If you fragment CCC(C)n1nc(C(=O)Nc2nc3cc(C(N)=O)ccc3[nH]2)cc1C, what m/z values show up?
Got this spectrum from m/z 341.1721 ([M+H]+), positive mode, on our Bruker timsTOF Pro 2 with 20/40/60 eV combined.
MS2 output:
Dominant [above 30% of base peak]: 341.1730; 165.1028; 109.0402. Intermediate [5-30%]: 285.1101; 177.0778. Minor [below 5%]: 203.0570; 160.0511; 134.0720.
Ion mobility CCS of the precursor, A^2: 193.0
